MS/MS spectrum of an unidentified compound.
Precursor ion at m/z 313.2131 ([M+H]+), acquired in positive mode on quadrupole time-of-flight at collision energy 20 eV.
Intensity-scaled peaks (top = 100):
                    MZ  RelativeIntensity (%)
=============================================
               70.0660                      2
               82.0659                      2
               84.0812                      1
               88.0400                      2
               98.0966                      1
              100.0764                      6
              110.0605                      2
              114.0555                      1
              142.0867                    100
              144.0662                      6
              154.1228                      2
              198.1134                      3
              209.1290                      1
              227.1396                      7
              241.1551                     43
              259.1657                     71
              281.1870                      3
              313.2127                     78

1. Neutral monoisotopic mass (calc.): 312.2049
2. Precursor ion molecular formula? C16H29N2O4+
3. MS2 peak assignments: 259.1657 C12H23N2O4+, 241.1551 C12H21N2O3+, 142.0867 C7H12NO2+
4. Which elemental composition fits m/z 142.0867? C7H12NO2+
5. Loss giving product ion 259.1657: C4H6
6. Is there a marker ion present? 100.0764 = methylene-morpholinium
7. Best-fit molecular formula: C16H28N2O4
8. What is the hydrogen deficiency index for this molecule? 4
9. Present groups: methoxy; urea; piperidine; morpholine
10. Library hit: 2-[(cyclopropylmethoxy)methyl]-4-(4-methoxypiperidine-1-carbonyl)morpholine
11. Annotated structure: COC1CCN(C(=O)N2CCOC(COCC3CC3)C2)CC1
